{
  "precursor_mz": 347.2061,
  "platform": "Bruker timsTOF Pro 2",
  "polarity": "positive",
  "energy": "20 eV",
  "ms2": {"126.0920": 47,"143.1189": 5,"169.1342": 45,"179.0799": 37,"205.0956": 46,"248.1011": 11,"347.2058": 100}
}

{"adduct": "[M+H]+", "formula": "C16H25F3N4O", "smiles": "Cc1c(C(C)NC(=O)N2CCCCCC2)c(C)nn1CC(F)(F)F"}
